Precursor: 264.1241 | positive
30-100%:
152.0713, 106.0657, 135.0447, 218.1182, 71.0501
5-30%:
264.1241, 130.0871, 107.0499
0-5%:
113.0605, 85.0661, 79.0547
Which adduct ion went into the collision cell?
[M+H]+
MONOISOTOPIC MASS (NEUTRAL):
263.1158
Formula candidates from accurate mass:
C14H17NO4 (+4.0 ppm), C12H19F2NOS (+4.9 ppm), C12H14FN5O (-5.4 ppm), C9H18ClN5O2 (+7.3 ppm); 16 CHNOPSFCl formulas within 10 ppm
Formula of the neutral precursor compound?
C14H17NO4
Calculated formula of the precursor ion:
C14H18NO4+
Which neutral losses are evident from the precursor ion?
CH2O2 (formic acid (or H2O + CO)) to 218.1182
Any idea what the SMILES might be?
O=C(CC1CCCO1)NC(C(=O)O)c1ccccc1
Identified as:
(2R)-2-[2-(oxolan-2-yl)acetamido]-2-phenylacetic acid
Instrument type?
Bruker timsTOF Pro 2
Collision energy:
20 eV
